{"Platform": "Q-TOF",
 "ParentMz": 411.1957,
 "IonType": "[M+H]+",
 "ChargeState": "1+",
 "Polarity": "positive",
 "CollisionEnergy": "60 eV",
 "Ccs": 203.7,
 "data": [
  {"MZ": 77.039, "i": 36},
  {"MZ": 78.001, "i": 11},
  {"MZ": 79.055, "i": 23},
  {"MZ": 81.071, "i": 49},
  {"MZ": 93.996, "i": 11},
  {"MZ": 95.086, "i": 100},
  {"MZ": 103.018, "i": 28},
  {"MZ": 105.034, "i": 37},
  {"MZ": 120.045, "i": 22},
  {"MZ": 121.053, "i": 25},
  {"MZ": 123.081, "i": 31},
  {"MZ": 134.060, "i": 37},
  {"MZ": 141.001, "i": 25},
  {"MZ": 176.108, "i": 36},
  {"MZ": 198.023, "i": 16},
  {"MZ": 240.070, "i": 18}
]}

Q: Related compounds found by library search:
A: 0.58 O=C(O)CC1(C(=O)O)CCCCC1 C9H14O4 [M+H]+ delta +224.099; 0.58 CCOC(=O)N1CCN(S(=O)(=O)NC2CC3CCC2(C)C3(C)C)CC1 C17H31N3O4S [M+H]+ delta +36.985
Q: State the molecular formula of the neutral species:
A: C20H30N2O5S
Q: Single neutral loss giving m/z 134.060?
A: C12H23NO4S
Q: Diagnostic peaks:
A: 105.034 = benzoyl, 77.039 = phenyl
Q: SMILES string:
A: COC(=O)CC1(NC(=O)c2ccc(S(=O)(=O)N(C)C(C)C)cc2)CCCCC1
